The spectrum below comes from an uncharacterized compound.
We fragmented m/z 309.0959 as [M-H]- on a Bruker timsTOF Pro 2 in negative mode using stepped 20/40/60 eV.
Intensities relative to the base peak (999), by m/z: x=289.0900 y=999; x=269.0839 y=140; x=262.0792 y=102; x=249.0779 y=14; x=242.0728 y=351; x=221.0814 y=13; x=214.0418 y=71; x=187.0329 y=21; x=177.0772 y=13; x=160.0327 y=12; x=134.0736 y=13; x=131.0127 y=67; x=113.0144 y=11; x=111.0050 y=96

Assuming [M-H]-, subtracting the adduct gives 309.0959 + 1.0073 = 310.1032 Da for the neutral.
Entry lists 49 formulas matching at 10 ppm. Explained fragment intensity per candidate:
C14H21F3S2 -1.6 ppm, 65%
C14H13F3N4O -3.1 ppm, 86%
C9H19FN6OS2 -4.5 ppm, 60%
m/z 262.0792 unexplained by C14H21F3S2; explained by C14H13F3N4O as C13H10F2N3O-.
C14H13F3N4O was retained as the molecular formula: -3.1 ppm, RDBE 9, best fragment agreement.
Interpretation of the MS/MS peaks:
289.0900 C14H11F2N4O-, loss of hydrogen fluoride (FH)
269.0839 C14H10FN4O-, loss of F2H2
262.0792 C13H10F2N3O-, loss of CH2FN
131.0127 C6H2F3-, loss of C8H10N4O
111.0050 C6HF2-, loss of C8H11FN4O
Record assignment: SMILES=O=C(c1ccc(F)c(F)c1F)N1CCCCC1c1nc[nH]n1; formula=C14H13F3N4O
